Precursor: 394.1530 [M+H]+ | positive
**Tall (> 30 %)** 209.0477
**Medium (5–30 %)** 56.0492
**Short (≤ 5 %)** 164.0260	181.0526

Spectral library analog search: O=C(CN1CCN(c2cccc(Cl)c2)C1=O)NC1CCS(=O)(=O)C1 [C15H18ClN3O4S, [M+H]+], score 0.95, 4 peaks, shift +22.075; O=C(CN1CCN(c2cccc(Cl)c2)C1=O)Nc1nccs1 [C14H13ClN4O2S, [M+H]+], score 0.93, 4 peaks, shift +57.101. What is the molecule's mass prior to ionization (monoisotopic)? 393.1455. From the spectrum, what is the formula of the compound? C19H24ClN3O4. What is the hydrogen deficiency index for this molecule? 9. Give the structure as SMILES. CCOC(=O)C1CCCN(C(=O)CN2CCN(c3cccc(Cl)c3)C2=O)C1. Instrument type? Orbitrap ID-X. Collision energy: NCE 60.
